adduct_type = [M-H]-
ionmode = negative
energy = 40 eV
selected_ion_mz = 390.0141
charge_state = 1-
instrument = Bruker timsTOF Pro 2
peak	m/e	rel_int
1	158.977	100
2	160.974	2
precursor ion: C16H15Cl2FNO3S-
formula: C16H16Cl2FNO3S
smiles: COc1ccc(CN(C)S(=O)(=O)Cc2cc(Cl)cc(Cl)c2)cc1F
